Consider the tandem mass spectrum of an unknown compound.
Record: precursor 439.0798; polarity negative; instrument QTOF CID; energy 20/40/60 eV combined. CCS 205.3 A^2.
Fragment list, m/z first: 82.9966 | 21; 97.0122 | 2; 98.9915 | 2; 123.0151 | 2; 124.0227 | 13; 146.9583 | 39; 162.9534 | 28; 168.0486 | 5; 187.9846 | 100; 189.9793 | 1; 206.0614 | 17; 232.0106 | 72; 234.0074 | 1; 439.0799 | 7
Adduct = [M-H]-
Neutral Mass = 440.0864
Precursor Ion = C22H19N2O4S2-
Fragments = 232.0106 C8H10NO3S2-, 187.9846 C6H6NO2S2-, 146.9583 C4H3O2S2-
Formula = C22H20N2O4S2
Smiles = O=C(Nc1ccc2c(c1)Cc1ccccc1-2)c1sccc1S(=O)(=O)N1CCOCC1
Name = N-(9H-fluoren-2-yl)-3-(morpholine-4-sulfonyl)thiophene-2-carboxamide
